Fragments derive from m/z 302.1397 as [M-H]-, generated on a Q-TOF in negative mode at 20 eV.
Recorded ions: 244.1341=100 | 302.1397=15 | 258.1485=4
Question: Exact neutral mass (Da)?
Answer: 303.1471
Question: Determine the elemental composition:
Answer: C17H21NO4
Question: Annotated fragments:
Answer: 258.1485 C16H20NO2-, 244.1341 C15H18NO2-
Question: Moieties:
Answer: carboxylic acid; amide; benzene ring
Question: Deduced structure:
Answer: Cc1cc(OCC(=O)O)ccc1NC(=O)CC1=CCCCC1
